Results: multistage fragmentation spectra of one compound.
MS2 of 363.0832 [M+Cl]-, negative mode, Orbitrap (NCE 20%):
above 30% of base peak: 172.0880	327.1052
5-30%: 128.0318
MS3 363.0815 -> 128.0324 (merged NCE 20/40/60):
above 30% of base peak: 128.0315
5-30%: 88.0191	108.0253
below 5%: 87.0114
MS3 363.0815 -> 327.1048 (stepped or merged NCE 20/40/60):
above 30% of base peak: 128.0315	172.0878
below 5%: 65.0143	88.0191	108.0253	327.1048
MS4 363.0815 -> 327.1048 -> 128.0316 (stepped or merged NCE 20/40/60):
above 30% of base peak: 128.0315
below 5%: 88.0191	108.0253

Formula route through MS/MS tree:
C17H14ClF2N4O- -(C11H10ClN3O)-> C6H4F2N-
C17H14ClF2N4O- -(ClH)-> C17H13F2N4O- -(C11H9N3O)-> C6H4F2N-
Write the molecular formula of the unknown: C17H14F2N4O
Write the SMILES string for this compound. Cc1cc(NC(=O)Nc2ccc(F)c(F)c2)n(-c2ccccc2)n1
